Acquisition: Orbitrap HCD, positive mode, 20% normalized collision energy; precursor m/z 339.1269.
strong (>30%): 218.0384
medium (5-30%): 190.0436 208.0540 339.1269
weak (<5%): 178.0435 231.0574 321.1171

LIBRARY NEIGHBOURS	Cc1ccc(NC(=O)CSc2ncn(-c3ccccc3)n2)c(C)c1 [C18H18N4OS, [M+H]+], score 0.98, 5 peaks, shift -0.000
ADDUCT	[M+H]+
CANDIDATE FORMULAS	C9H22Cl2F2N6O (-1.2 ppm), C18H18N4OS (-1.5 ppm), C20H19ClN2O (+3.1 ppm), C15H24F2O2S2 (+3.1 ppm), C12H23ClN4O3S (+5.0 ppm); 34 CHNOPSFCl formulas within 5 ppm
FORMULA	C18H18N4OS
GROUPS	amide, thioether, benzene ring
SMILES	CCc1cccc(NC(=O)CSc2ncnn2-c2ccccc2)c1
NAME	N-(3-ethylphenyl)-2-[(1-phenyl-1H-1,2,4-triazol-5-yl)sulfanyl]acetamide
